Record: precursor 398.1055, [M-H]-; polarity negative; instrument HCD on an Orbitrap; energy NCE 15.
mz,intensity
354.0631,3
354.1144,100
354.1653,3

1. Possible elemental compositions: C22H14FN5O2 (-0.9 ppm), C12H26ClF3N3O2PS (+1.0 ppm), C16H20Cl2FN7 (-3.4 ppm); 77 CHNOPSFCl formulas within 5 ppm
2. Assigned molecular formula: C22H14FN5O2
3. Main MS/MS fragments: 354.1144 C21H13FN5-
4. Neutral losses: CO2 (carbon dioxide) to 354.1144
5. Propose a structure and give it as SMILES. O=C(O)c1ccc(-c2cnc3ncc(Cc4ccc5ncccc5c4)n3n2)cc1F
